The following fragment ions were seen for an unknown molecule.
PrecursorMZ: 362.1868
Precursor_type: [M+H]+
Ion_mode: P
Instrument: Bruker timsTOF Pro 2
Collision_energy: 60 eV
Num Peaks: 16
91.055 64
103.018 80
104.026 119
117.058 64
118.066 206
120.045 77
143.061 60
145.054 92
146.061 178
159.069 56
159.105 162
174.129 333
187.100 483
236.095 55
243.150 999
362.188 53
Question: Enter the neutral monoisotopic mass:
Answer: 361.1790
Question: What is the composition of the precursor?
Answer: C22H24N3O2+
Question: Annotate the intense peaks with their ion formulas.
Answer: 187.100 C12H13NO+, 174.129 C12H16N+, 159.105 C11H13N+, 146.061 C9H8NO+, 118.066 C8H8N+
Question: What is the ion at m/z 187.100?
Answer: C12H13NO+
Question: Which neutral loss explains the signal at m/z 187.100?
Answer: C10H11N2O
Question: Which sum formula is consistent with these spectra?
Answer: C22H23N3O2
Question: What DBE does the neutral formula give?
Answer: 13
Question: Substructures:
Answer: amide, benzene ring, pyrrolidine, pyrimidine
Question: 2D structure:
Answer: CC1(C)CCN(C(=O)c2ccc(-n3c(C)nc4ccccc4c3=O)cc2)C1
